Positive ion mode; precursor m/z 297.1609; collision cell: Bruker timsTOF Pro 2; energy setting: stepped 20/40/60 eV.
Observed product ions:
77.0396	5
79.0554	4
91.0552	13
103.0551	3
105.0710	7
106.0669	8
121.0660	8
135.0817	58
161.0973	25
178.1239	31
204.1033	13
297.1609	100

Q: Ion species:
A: [M+H]+
Q: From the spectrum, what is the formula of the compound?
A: C18H20N2O2
Q: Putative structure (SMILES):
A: COc1ccc2c(c1)CCCN(C(=O)Nc1ccccc1)C2
